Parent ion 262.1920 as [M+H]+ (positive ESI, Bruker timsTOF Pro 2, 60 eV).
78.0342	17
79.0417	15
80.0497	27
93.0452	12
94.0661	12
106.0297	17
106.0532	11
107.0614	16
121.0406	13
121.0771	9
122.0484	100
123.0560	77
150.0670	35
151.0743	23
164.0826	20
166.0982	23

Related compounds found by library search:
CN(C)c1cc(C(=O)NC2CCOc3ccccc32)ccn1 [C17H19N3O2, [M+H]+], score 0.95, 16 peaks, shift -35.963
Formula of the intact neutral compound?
C15H23N3O
Propose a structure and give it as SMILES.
CC1CCC(NC(=O)c2ccnc(N(C)C)c2)CC1
